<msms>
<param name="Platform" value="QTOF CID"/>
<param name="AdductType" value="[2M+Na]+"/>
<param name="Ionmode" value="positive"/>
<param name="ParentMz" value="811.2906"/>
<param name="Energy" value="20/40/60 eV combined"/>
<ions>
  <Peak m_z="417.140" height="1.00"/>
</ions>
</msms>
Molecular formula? C20H21F3N2O3. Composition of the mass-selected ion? C40H42F6N4NaO6+. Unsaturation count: 10.
